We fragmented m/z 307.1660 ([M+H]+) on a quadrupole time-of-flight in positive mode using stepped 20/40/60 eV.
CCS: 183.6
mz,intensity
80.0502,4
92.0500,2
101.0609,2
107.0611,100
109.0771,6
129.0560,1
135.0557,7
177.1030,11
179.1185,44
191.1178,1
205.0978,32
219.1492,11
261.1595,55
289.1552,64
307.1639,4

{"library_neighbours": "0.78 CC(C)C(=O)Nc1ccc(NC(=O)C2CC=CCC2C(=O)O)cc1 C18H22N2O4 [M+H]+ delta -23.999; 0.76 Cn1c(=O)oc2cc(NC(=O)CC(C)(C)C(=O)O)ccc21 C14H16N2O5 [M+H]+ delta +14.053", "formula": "C16H22N2O4", "precursor_ion": "C16H23N2O4+", "fragments": "289.1552 C16H21N2O3+, 261.1595 C15H21N2O2+, 219.1492 C13H19N2O+, 205.0978 C11H13N2O2+, 179.1185 C10H15N2O+, 177.1030 C10H13N2O+, 135.0557 C7H7N2O+, 107.0611 C6H7N2+", "smiles": "c1cc(NC(=O)C(C)C)ccc1NC(=O)CC(C)(C)C(=O)O"}
